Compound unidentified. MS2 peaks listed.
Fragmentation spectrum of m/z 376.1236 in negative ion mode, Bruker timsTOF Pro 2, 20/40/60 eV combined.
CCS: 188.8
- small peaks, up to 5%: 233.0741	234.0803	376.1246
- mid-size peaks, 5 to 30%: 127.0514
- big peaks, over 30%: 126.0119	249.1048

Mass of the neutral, [M-H]- basis: 376.1236 + 1.0073 = 377.1309 Da
How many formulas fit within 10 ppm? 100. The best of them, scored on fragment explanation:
C20H19N5OS -0.4 ppm, 100%
C14H18F3N5O4 -0.6 ppm, 100%
C19H21ClFN3O2 +0.6 ppm, 100%
Peak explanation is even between C19H21ClFN3O2 and C20H19N5OS. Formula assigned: C19H21ClFN3O2 (+0.6 ppm, RDBE 10).
Explaining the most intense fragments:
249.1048 C13H14FN2O2-, loss of C6H6ClN
127.0514 C5H7N2O2-, loss of C14H13ClFN
126.0119 C6H5ClN-, loss of C13H15FN2O2
Fragment-to-structure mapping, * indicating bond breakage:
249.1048 *C(=O)CN(C)CC(=O)NCCc1ccc(F)cc1
126.0119 *Nc1ccc(Cl)cc1
Our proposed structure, Fc1ccc(CCNC(=O)CN(C)CC(=O)Nc2ccc(Cl)cc2)cc1, matches the formula C19H21ClFN3O2.
